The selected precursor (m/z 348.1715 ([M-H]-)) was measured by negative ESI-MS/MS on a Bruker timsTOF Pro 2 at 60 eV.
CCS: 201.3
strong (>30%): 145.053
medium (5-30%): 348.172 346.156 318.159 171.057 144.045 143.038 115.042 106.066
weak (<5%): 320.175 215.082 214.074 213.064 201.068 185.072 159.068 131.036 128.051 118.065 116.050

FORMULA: C21H23N3O2
SMILES: Cc1cccc(N2CCN(C(=O)c3ccc4c(c3)CCC(=O)N4)CC2)c1
